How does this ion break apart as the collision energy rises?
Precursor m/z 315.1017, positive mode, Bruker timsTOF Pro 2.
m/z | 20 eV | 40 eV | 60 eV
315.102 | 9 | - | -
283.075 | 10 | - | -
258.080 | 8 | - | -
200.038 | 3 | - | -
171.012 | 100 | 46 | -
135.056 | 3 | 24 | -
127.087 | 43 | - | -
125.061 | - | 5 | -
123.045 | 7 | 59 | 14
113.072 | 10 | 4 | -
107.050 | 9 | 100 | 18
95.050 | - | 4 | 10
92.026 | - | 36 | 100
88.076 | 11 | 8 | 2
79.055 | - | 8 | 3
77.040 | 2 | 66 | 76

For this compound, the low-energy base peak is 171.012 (C7H7O3S+) and the high-energy base peak is 92.026 (C6H4O+).
ADDUCT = [M+H]+
FORMULA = C13H18N2O5S
NAME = 1-(4-methoxybenzenesulfonyl)-3-(2-methoxyethyl)imidazolidin-4-one
SMILES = COCCN1CN(S(=O)(=O)c2ccc(OC)cc2)CC1=O
